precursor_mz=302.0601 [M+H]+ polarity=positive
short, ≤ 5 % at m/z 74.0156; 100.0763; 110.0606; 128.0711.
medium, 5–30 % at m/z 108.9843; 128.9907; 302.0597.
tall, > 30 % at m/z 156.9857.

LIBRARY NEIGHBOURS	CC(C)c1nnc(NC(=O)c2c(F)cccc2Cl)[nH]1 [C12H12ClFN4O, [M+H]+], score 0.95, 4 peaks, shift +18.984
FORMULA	C13H13ClFNO4
SMILES	O=C(c1ccc(Cl)cc1F)N1CCC(O)(C(=O)O)CC1
INSTRUMENT	Bruker timsTOF Pro 2
COLLISION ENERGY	stepped 20/40/60 eV
CCS	164.4
